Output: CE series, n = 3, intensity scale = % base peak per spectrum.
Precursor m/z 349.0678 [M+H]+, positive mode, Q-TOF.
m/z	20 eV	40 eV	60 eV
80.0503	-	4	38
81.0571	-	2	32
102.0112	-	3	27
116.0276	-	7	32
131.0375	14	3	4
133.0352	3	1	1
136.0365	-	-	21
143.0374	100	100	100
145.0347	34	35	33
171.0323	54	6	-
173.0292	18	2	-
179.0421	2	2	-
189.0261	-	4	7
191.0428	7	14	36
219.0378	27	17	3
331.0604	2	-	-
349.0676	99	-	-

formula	C13H12ClF3N4O2
smiles	C(=O)(Cn1nc(C)c(Cl)c1C)Nc1cc(C(F)(F)F)c[nH]c1=O
